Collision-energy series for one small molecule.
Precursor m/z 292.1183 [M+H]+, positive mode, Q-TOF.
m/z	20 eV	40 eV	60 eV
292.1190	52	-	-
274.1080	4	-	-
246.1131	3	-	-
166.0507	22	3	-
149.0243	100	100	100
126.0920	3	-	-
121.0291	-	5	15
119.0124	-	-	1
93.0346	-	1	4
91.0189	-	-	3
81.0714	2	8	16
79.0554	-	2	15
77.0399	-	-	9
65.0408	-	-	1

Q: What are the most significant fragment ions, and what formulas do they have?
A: 166.0507 C8H8NO3+; 149.0243 C8H5O3+; 121.0291 C7H5O2+; 81.0714 C6H9+; 79.0554 C6H7+
Q: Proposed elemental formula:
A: C15H17NO5
Q: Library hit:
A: 4-(1,3-dioxaindane-4-amido)cyclohexane-1-carboxylic acid
Q: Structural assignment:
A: c1ccc2c(c1C(=O)NC1CCC(C(=O)O)CC1)OCO2
